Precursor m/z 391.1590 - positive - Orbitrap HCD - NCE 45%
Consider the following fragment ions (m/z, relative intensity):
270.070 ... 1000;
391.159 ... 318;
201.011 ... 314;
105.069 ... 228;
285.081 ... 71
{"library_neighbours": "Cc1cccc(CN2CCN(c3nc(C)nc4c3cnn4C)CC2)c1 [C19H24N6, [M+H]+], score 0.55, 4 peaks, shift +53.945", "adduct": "[M+H]+", "neutral_mass": "390.1514", "formula": "C22H22N4OS", "rdbe": "14", "smiles": "CCCc1[nH]n(-c2nc3ccccc3s2)c(=O)c1C=NCCc1ccccc1", "name": "2-(1,3-benzothiazol-2-yl)-4-{[(2-phenylethyl)imino]methyl}-5-propyl-1,2-dihydro-3H-pyrazol-3-one"}
